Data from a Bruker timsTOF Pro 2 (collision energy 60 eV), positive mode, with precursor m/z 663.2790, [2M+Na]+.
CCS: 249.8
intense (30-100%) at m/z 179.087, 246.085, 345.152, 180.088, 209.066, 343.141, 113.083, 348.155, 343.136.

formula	C13H19F3N4O2
fragments	113.083 C4H9N4+
rdbe	5
smiles	CC1(C)CC(NC(=O)Nc2ccn(CC(F)(F)F)n2)CCO1
